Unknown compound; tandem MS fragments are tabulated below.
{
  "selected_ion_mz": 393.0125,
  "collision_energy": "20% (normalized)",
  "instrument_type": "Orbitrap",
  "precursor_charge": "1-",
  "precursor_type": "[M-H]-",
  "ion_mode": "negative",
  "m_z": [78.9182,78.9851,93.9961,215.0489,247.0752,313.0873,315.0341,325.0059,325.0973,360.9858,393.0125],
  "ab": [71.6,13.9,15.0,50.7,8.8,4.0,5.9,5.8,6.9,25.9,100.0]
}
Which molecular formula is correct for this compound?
C13H19BrN2O5S
Molecular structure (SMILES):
COC1(CNC(=O)c2ccc(Br)o2)CCN(S(C)(=O)=O)CC1
